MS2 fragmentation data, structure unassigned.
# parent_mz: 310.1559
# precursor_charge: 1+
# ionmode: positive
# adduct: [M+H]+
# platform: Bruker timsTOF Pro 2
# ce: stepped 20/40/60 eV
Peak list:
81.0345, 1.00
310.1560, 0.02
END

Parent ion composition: C18H20N3O2+. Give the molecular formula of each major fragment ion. 81.0345 C5H5O+. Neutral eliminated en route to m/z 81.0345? C13H15N3O. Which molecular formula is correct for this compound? C18H19N3O2. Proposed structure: Cc1cc(C#N)ccc1C(=O)N1CCN(Cc2ccco2)CC1.
